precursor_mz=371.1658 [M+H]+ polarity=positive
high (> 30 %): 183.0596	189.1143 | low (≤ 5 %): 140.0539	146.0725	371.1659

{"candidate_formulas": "C14H25ClF2N4O3 (+0.5 ppm), C18H22N6OS (+2.5 ppm), C15H28F2N2O2S2 (+6.7 ppm); 82 CHNOPSFCl formulas within 10 ppm", "formula": "C18H22N6OS", "fragments": "189.1143 C10H13N4+, 183.0596 C8H11N2OS+", "groups": "nitrile; urea; pyridine; piperazine; thiazole", "smiles": "CC(CNC(=O)N1CCN(c2ncccc2C#N)CC1)c1ncc(C)s1", "instrument": "Bruker timsTOF Pro 2", "collision_energy": "20 eV", "ccs": "191.3"}
